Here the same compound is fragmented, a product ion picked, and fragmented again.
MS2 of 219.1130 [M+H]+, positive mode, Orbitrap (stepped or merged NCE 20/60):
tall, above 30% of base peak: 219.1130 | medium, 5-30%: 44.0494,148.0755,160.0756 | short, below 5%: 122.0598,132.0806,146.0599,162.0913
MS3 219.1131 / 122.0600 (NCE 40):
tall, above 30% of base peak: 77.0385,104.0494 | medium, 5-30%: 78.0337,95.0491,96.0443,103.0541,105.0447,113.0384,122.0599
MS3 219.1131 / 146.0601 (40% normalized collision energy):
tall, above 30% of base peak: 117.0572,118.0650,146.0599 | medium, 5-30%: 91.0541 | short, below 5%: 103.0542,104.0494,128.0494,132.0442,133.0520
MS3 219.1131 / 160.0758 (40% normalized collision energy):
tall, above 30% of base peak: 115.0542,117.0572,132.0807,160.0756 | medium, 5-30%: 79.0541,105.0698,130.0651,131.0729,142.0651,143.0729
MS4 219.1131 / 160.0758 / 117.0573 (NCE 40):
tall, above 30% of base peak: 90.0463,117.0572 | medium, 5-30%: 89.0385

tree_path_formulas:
C12H15N2O2+, minus C5H7NO gives C7H8NO+
C12H15N2O2+, minus C3H7NO gives C9H8NO+
C12H15N2O2+, minus C2H5NO gives C10H10NO+, minus C2H3O gives C8H7N+
Formula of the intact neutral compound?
C12H14N2O2
Class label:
Alkaloids and derivatives / Lupin alkaloids
Can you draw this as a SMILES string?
c1(=O)cccc2n1CC1CC2CN(C=O)C1
Putative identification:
N-Formylcytisine
